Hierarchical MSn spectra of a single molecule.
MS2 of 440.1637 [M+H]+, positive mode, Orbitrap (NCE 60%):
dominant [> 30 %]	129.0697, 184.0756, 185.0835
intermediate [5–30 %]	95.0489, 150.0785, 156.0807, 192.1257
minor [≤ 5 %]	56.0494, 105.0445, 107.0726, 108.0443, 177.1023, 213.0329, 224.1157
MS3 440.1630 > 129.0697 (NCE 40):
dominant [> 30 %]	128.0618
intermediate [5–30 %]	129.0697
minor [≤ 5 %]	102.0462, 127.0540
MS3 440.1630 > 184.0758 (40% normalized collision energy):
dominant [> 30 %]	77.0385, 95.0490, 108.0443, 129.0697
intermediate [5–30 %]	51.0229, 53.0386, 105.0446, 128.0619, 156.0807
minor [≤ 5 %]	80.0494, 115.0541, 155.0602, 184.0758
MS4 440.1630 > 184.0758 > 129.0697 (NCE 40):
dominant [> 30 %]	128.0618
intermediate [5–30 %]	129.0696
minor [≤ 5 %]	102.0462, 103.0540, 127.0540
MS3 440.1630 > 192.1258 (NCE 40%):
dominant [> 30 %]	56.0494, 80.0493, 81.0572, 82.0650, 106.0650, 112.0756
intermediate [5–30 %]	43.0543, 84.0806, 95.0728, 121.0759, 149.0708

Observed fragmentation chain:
C23H26N3O4S+ -(C11H16N2O3S)-> C12H10NO+ -(C2HNO)-> C10H9+
C23H26N3O4S+ -(C12H10NO3S)-> C11H16N2O+
1. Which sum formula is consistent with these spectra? C23H25N3O4S
2. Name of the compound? 1-OXO-N-(4-PHENOXYPHENYL)-2-(PROPAN-2-YL)-1H,2H,3H,4H,5H-PYRROLO[1,2-A][1,4]DIAZEPINE-8-SULFONAMIDE
3. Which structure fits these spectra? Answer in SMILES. CC(C)N1CCCn2cc(S(=O)(=O)Nc3ccc(Oc4ccccc4)cc3)cc2C1=O
